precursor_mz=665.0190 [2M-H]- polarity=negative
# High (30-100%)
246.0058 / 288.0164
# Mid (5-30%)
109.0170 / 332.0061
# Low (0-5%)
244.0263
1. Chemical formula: C15H11NO4S2
2. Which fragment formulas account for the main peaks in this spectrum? 332.0061 C15H10NO4S2-, 288.0164 C14H10NO2S2-, 244.0263 C13H10NS2-, 109.0170 C5H3NO2-
3. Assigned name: 5-{[bis(thiophen-2-yl)methyl]carbamoyl}furan-2-carboxylic acid
4. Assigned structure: O=C(O)c1ccc(C(=O)NC(c2cccs2)c2cccs2)o1
5. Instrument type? Bruker timsTOF Pro 2
6. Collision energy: 40 eV
7. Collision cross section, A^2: 245.0
